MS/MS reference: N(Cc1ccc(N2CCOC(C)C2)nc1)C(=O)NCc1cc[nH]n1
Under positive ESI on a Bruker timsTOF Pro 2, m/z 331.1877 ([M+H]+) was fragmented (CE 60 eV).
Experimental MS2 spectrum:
Mz:77.0387 RelativeIntensity:18 id:C6H5+ | Mz:79.0544 RelativeIntensity:19 | Mz:81.0439 RelativeIntensity:25 id:C4H5N2+ | Mz:92.0496 RelativeIntensity:40 id:C6H6N+ | Mz:105.0579 RelativeIntensity:21 id:C7H7N+ | Mz:106.0654 RelativeIntensity:100 | Mz:107.0609 RelativeIntensity:12 id:C6H7N2+ | Mz:118.0656 RelativeIntensity:11 id:C8H8N+ | Mz:119.0610 RelativeIntensity:31 id:C7H7N2+ | Mz:119.0719 RelativeIntensity:11 id:C8H9N+ | Mz:120.0809 RelativeIntensity:42 | Mz:121.0761 RelativeIntensity:15 id:C7H9N2+ | Mz:132.0688 RelativeIntensity:84 id:C8H8N2+ | Mz:133.0763 RelativeIntensity:52 id:C8H9N2+ | Mz:134.0846 RelativeIntensity:26 id:C8H10N2+ | Mz:135.0675 RelativeIntensity:14 id:C6H7N4+ | Mz:147.0935 RelativeIntensity:19 id:C9H11N2+ | Mz:174.0656 RelativeIntensity:14 id:C9H8N3O+ | Mz:176.0827 RelativeIntensity:27 id:C9H10N3O+ | Mz:191.1181 RelativeIntensity:83 id:C11H15N2O+
